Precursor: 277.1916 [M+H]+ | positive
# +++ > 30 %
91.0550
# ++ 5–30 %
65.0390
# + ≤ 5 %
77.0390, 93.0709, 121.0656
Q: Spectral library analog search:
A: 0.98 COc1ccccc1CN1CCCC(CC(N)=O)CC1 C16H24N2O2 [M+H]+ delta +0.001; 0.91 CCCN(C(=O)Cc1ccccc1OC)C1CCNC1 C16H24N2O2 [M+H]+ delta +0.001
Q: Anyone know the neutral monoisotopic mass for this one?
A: 276.1838
Q: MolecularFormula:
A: C16H24N2O2
Q: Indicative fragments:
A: 91.0550 = benzyl/tropylium, 77.0390 = phenyl
Q: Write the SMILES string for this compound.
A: COc1ccccc1CN1CCCC(CCC(N)=O)C1
Q: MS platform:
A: Bruker timsTOF Pro 2
Q: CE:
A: 60 eV
Q: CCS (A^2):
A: 162.3
